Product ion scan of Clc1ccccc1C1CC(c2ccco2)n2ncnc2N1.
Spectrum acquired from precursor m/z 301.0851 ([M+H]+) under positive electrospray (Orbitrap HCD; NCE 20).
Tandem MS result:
intense (above 30% of base peak): 217.041 [C13H10ClO+]	301.085 [C15H14ClN4O+]	207.043 [C9H8ClN4+]. moderate (5-30%): 171.066 [C9H7N4+]. faint (below 5%): 182.073	189.046 [C12H10Cl+].
